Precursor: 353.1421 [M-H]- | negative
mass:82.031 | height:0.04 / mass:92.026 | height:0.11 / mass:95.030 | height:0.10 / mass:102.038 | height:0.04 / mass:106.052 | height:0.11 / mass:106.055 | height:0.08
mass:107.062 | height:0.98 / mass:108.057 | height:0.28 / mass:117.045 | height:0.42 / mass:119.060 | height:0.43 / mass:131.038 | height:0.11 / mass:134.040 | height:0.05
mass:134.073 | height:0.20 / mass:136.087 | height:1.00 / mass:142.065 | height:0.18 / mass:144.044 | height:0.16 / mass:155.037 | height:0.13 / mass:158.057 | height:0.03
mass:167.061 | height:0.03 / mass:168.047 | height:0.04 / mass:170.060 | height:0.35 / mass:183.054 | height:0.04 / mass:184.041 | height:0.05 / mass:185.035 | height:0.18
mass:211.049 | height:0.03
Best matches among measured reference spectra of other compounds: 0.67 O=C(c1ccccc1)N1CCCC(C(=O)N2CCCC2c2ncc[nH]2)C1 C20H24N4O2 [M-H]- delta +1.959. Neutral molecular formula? C19H19FN4O2. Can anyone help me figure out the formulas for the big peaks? 170.060 C11H8NO-, 142.065 C10H8N-, 136.087 C7H10N3-, 134.073 C7H8N3-, 119.060 C7H7N2-, 117.045 C7H5N2-, 108.057 C5H6N3-, 107.062 C6H7N2-. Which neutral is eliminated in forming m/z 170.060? C8H10FN3O. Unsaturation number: 12. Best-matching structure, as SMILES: C1CC(c2ncc[nH]2)N(C(=O)CCc2ncc(-c3ccccc3F)o2)C1. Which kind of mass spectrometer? Bruker timsTOF Pro 2. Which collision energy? 60 eV. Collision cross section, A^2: 181.9.
